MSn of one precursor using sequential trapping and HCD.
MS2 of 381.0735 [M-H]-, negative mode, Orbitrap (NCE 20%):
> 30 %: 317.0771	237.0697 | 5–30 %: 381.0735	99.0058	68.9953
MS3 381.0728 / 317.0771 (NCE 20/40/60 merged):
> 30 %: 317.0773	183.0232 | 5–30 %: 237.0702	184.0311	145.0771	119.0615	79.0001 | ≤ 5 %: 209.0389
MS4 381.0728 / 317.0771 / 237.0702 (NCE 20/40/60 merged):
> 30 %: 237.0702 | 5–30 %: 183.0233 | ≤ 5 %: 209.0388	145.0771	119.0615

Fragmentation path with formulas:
C14H16F3N2O5S-, minus CHFO2 gives C13H15F2N2O3S-, minus C2H2F2O gives C11H13N2O2S-
Question: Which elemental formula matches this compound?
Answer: C14H17F3N2O5S
Question: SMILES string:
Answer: NS(=O)(=O)c1ccc(N2CCCC(OCC(F)(F)F)C2)c(C(=O)O)c1
